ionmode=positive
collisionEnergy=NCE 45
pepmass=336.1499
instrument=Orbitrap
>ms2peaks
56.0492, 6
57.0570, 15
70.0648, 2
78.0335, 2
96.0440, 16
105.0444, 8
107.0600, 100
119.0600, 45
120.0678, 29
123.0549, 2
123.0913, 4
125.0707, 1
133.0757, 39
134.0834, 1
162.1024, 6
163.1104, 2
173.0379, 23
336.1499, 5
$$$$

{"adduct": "[M+H]+", "neutral_mass": "335.1416", "precursor_ion": "C15H22N5O2S+", "fragments": "173.0379 C6H9N2O2S+, 133.0757 C8H9N2+, 120.0678 C7H8N2+, 119.0600 C7H7N2+, 107.0600 C6H7N2+", "formula": "C15H21N5O2S", "smiles": "Cc1nn(C)c(C)c1S(=O)(=O)N(C)C1CN(c2ccccn2)C1"}
